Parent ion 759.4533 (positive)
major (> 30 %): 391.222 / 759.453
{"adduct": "[2M+Na]+", "formula": "C20H28N6O", "fragments": "391.222 C20H28N6NaO+", "instrument": "Bruker timsTOF Pro 2", "collision_energy": "20 eV", "ccs": "266.9"}
